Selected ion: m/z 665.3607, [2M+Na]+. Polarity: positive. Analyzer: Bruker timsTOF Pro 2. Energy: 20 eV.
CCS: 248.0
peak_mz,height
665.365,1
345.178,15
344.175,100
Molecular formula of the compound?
C17H24FN3O2
Which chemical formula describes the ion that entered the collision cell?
C34H48F2N6NaO4+
IHD?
7
